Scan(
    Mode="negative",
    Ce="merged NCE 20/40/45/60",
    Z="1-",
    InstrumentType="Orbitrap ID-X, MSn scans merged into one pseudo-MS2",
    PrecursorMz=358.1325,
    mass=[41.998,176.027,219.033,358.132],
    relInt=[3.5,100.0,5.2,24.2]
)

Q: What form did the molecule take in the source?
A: [M-H]-
Q: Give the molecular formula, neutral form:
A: C19H22ClN3O2
Q: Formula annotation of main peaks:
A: 219.033 C11H8ClN2O-, 176.027 C10H7ClN-, 41.998 CNO-
Q: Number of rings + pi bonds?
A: 10
Q: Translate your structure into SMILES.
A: CC(=O)NC1CCC(NC(=O)c2cc(-c3ccc(Cl)cc3)c[nH]2)CC1
Q: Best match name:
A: 4-(4-chlorophenyl)-N-(4-acetamidocyclohexyl)-1H-pyrrole-2-carboxamide
